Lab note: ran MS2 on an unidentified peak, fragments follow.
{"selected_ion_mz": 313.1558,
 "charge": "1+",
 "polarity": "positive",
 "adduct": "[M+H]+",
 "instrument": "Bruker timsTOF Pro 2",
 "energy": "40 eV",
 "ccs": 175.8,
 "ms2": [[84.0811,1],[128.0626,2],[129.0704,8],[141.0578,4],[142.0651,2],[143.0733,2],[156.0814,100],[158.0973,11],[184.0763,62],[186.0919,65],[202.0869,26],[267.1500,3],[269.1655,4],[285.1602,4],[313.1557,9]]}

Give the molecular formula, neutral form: C18H20N2O3. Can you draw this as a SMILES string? C1(C(=O)O)CCCCN1C(=O)c1cc2cc(C)ccc2nc1C.
